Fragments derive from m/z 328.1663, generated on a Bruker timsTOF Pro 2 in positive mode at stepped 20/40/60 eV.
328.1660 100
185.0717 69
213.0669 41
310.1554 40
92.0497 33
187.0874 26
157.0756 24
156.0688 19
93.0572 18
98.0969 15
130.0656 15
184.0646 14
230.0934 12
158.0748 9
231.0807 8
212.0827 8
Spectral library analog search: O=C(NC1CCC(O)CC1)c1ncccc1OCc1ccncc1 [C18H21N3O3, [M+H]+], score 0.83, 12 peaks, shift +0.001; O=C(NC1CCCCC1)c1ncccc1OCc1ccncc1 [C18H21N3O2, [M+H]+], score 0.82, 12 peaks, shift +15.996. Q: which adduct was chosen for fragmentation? [M+H]+. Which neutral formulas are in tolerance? C12H27Cl2N5O (-0.7 ppm), C18H21N3O3 (+2.2 ppm), C9H26N7O2PS (-4.9 ppm), C15H25N3O3S (-8.1 ppm), C16H20F3N3O (+9.7 ppm); 36 CHNOPSFCl formulas within 10 ppm. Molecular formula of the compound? C18H21N3O3. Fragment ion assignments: 310.1554 C18H20N3O2+; 213.0669 C12H9N2O2+; 187.0874 C11H11N2O+; 185.0717 C11H9N2O+; 157.0756 C10H9N2+; 156.0688 C10H8N2+; 93.0572 C6H7N+; 92.0497 C6H6N+. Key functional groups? amide; alcohol; pyridine. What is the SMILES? O=C(NC1CCCCC1O)c1ncccc1OCc1ccncc1. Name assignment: N-[(1R,2R)-2-hydroxycyclohexyl]-3-[(pyridin-4-yl)methoxy]pyridine-2-carboxamide.
